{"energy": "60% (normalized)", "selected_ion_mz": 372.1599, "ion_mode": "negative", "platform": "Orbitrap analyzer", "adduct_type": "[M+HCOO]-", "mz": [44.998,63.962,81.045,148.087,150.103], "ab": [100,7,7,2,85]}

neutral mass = 327.1617
formula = C15H25N3O3S
smiles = N1(S(=O)(=O)CCC2CCCOC2)CCCC(c2ccn[nH]2)C1
name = 1-[2-(oxan-3-yl)ethanesulfonyl]-3-(1H-pyrazol-5-yl)piperidine
